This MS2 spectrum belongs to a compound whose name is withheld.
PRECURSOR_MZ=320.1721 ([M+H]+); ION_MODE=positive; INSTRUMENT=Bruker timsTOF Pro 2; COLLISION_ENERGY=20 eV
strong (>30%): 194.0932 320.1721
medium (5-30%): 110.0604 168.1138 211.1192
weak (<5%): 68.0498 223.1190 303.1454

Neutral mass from [M+H]+: 320.1721 - 1.0073 = 319.1648 Da.
There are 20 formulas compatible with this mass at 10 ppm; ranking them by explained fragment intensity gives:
C15H21N5O3 +1.2 ppm, 100%
C10H22ClN9O +3.9 ppm, 100%
C9H22N9O2P +4.4 ppm, 100%
C13H20F3N5O +8.9 ppm, 100%
Tied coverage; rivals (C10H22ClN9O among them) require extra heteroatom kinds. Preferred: C15H21N5O3, +1.2 ppm, RDBE 8.
Working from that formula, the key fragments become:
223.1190 C10H15N4O2+, loss of C5H7NO
211.1192 C9H15N4O2+, loss of C6H7NO
194.0932 C9H12N3O2+, loss of C6H10N2O
168.1138 C8H14N3O+, loss of C7H8N2O2
110.0604 C6H8NO+, loss of C9H14N4O2
Substructure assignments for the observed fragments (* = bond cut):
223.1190 *CNC(=O)Nc1ccnn1CC1CCOC1
211.1192 *NC(=O)Nc1ccnn1CC1CCOC1
194.0932 *C(=O)Nc1ccnn1CC1CCOC1
168.1138 *Nc1ccnn1CC1CCOC1
All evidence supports C15H21N5O3 with the connectivity Cc1noc(C)c1CNC(=O)Nc1ccnn1CC1CCOC1.
